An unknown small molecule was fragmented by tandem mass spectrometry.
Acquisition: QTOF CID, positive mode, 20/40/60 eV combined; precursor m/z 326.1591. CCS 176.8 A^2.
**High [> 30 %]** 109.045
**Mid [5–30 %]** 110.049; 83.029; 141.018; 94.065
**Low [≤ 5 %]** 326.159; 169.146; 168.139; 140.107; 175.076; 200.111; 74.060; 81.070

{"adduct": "[M+H]+", "formula": "C17H24FNO2S", "groups": "amide, benzene ring, aryl fluoride", "smiles": "CC(C(=O)NCC1CCCCC1)S(=O)Cc1ccc(F)cc1", "name": "N-(cyclohexylmethyl)-2-[(4-fluorophenyl)methanesulfinyl]propanamide"}
